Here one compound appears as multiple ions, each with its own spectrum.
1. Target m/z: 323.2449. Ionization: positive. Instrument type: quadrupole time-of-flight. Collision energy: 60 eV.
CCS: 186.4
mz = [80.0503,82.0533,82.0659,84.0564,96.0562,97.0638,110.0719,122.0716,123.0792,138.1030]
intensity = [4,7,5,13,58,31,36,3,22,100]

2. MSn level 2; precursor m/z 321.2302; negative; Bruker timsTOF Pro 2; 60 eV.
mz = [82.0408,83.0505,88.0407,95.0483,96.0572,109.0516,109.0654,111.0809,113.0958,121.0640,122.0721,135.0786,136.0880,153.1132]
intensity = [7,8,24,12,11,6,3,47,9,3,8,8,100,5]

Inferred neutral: 322.2376 from 323.2449 as [M+H]+; 322.2375 from 321.2302 as [M-H]-
Give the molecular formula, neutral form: C17H30N4O2. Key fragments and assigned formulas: from the [M+H]+ precursor, 138.1030 C7H12N3+; 123.0792 C8H11O+; 97.0638 C6H9O+; 96.0562 C4H6N3+; 84.0564 C3H6N3+. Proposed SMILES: Cc1nnc(C(NC(=O)C(C)OC2CCCCCC2)C(C)C)[nH]1. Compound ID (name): 2-(cycloheptyloxy)-N-[2-methyl-1-(5-methyl-4H-1,2,4-triazol-3-yl)propyl]propanamide.
